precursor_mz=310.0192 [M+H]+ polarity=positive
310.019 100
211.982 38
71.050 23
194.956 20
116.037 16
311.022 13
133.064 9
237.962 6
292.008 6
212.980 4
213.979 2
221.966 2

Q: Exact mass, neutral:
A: 309.0113
Q: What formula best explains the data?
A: C12H12BrN3O2
Q: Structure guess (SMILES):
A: O=C(Nc1cc(Br)c2cc[nH]c2n1)C1CCCO1
Q: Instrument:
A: Bruker timsTOF Pro 2
Q: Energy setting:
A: stepped 20/40/60 eV
Q: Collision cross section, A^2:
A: 161.2
